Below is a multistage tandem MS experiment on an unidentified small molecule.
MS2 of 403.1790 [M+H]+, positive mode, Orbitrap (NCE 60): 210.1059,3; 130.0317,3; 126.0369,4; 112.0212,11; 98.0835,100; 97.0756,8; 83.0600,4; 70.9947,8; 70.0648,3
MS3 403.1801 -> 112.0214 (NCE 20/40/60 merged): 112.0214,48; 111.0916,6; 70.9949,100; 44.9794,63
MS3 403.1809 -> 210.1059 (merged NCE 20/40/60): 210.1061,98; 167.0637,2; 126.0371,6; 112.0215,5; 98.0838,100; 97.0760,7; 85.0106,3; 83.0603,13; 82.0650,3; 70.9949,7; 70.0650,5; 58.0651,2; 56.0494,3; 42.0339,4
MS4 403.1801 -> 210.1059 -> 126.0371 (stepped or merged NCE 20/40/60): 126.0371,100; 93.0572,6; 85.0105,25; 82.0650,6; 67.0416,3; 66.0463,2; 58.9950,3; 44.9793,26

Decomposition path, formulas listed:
C20H27N4O3S+ -(C15H21N3O3)-> C5H6NS+
C20H27N4O3S+ -(C10H11NO3)-> C10H16N3S+ -(C4H8N2)-> C6H8NS+
Formula: C20H26N4O3S
Smiles: C1CN(Cc2csc(C)n2)CCN1CC(=O)Nc1ccccc1C(=O)OCC
